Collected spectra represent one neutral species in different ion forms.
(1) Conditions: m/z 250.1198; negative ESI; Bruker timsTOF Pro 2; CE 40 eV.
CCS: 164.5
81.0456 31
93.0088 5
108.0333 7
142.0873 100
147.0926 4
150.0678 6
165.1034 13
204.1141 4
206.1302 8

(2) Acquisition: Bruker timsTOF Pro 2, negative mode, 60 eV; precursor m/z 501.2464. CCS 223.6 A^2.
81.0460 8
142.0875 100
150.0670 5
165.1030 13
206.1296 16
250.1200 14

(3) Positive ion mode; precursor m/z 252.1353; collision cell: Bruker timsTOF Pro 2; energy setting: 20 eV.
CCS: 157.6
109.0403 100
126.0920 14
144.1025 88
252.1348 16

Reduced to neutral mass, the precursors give 251.1271 from 250.1198 as [M-H]-; 251.1268 from 501.2464 as [2M-H]-; 251.1280 from 252.1353 as [M+H]+.
Give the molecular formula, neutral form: C12H17N3O3. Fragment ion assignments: from the [2M-H]- precursor, 250.1200 C12H16N3O3-, 206.1296 C11H16N3O-, 165.1030 C9H13N2O-, 142.0875 C7H12NO2-, 81.0460 C4H5N2-. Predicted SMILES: Cc1[nH]ncc1C(=O)N1CCC(C(=O)O)CC1C.
